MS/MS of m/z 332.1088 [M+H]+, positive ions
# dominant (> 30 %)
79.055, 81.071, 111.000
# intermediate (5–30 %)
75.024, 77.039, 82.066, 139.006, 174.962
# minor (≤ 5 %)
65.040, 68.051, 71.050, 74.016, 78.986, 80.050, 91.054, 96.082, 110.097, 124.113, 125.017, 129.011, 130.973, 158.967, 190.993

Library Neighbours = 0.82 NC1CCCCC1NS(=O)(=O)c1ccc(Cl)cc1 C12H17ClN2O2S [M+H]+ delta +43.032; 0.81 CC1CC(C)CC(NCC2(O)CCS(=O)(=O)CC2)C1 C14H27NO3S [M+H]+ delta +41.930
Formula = C15H22ClNO3S
Fragments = 111.000 C6H4Cl+; 82.066 C5H8N+; 81.071 C6H9+; 79.055 C6H7+; 77.039 C6H5+
Name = N-[2-(4-chlorobenzenesulfonyl)ethyl]-4-methoxycyclohexan-1-amine
Smiles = c1cc(Cl)ccc1S(=O)(=O)CCNC1CCC(OC)CC1
Instrument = Bruker timsTOF Pro 2
Collision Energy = 60 eV
Ccs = 176.9
